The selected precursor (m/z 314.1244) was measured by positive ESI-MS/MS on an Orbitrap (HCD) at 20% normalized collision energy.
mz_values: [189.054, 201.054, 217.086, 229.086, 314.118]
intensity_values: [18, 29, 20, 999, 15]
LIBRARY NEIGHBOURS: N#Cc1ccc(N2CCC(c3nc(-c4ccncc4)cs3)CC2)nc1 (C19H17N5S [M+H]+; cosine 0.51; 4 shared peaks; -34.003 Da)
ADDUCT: [M+H]+
FORMULA: C15H15N5O3
FRAGMENTS: 229.086 C14H13O3+
SMILES: CCOC(=O)c1ccc(-c2ccc(CNc3nn[nH]n3)o2)cc1
